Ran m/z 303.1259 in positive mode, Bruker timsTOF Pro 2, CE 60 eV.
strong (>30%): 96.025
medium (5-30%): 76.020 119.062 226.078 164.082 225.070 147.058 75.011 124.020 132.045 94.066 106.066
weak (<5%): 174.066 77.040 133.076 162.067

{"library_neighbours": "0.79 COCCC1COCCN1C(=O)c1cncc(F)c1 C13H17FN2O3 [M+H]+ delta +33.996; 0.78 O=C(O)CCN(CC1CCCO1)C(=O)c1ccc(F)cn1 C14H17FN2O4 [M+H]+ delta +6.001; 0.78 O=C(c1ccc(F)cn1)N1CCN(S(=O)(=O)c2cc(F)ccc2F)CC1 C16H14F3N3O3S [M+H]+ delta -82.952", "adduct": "[M+H]+", "candidate_formulas": "C15H15FN4O2 (+2.4 ppm), C15H23FOS2 (+3.9 ppm), C10H22O10 (-8.8 ppm); 42 CHNOPSFCl formulas within 10 ppm", "formula": "C15H15FN4O2", "fragments": "226.078 C13H9FN3+, 174.066 C9H8N3O+, 133.076 C8H9N2+, 132.045 C8H6NO+, 124.020 C6H3FNO+, 96.025 C5H3FN+", "smiles": "CN(C)c1ccc(C(N)=O)cc1NC(=O)c1cncc(F)c1"}
